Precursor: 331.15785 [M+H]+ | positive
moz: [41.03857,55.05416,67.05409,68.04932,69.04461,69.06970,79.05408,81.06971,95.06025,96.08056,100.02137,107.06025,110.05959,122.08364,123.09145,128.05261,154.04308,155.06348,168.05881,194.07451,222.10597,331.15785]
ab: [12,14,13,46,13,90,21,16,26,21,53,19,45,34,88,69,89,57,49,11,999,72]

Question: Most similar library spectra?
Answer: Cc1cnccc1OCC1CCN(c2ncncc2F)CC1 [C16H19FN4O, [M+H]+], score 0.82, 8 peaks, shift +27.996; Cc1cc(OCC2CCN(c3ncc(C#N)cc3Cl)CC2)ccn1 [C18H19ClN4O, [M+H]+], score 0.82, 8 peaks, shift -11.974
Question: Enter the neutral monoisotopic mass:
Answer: 330.1514
Question: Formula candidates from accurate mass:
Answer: C17H22N4OS (-2.6 ppm), C18H28Cl2O (-3.5 ppm), C8H21F2N8O2P (+3.8 ppm), C12H25F2N2O4P (-4.3 ppm); 25 CHNOPSFCl formulas within 5 ppm
Question: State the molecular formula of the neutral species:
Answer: C17H22N4OS
Question: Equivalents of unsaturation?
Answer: 9
Question: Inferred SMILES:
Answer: Cc1cnccc1OCC1CCN(c2nc(C3CC3)ns2)CC1
Question: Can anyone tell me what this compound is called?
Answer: 4-{[1-(3-cyclopropyl-1,2,4-thiadiazol-5-yl)piperidin-4-yl]methoxy}-3-methylpyridine
Question: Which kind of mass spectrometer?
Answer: Orbitrap ID-X, MSn scans merged into one pseudo-MS2
Question: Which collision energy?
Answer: stepped or merged NCE 15/20/40/60
